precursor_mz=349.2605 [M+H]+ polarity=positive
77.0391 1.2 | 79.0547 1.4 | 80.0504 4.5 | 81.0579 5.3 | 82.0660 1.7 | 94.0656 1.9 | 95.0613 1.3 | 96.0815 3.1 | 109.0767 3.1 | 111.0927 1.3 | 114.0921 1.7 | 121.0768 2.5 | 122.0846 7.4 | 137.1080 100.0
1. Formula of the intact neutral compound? C19H32N4O2
2. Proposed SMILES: Cc1nn(C)c(C)c1C(C)C(=O)N(CC1CC1)CC1CN(C)CCO1
3. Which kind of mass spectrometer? Bruker timsTOF Pro 2
4. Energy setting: 60 eV
5. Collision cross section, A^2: 182.7
